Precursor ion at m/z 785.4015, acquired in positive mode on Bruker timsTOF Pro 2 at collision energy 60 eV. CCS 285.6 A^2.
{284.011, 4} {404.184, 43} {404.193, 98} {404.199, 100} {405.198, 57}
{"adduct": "[2M+Na]+", "formula": "C22H27N3O3", "name": "9-(5-cyclopropyl-1-phenyl-1H-pyrazole-4-carbonyl)-7,7-dimethyl-2,6-dioxa-9-azaspiro[4.5]decane", "smiles": "CC1(C)CN(C(=O)c2cnn(-c3ccccc3)c2C2CC2)CC2(CCOC2)O1"}
